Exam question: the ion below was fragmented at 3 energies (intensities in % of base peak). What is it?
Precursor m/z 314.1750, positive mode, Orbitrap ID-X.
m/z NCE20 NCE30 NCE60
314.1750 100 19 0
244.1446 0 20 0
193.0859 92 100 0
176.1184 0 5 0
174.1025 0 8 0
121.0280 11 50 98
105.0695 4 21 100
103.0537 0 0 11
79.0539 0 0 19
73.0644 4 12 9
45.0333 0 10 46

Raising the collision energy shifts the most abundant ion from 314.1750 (C19H24NO3+) to 105.0695 (C8H9+).
- Fragmented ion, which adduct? [M+H]+
- Can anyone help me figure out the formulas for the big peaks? 193.0859 C11H13O3+; 121.0280 C7H5O2+; 105.0695 C8H9+; 103.0537 C8H7+; 79.0539 C6H7+; 73.0644 C4H9O+; 45.0333 C2H5O+
- Neutral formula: C19H23NO3
- Translate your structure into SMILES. C(COCC)Oc1ccc(C(=O)NCCc2ccccc2)cc1
